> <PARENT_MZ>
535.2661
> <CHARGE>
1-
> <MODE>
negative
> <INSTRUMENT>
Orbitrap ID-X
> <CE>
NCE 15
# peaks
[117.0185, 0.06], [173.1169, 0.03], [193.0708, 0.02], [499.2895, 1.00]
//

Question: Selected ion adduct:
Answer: [M+Cl]-
Question: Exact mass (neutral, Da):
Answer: 500.2985
Question: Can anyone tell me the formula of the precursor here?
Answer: C26H44ClO9-
Question: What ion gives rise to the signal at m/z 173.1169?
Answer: C9H17O3-
Question: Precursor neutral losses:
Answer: ClH (hydrogen chloride) to 499.2895
Question: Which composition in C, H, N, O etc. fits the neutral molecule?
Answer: C26H44O9
Question: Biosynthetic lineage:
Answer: Polyketides; Linear polyketides; Open-chain polyketides
Question: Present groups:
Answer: carboxylic acid, ester, alcohol, epoxide, long alkyl chain
Question: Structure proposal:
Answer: CC(=CC(=O)OCCCCCCCCC(=O)O)CC1OCC(CC2OC2C(C)C(C)O)C(O)C1O
Question: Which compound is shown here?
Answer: Mupirocin
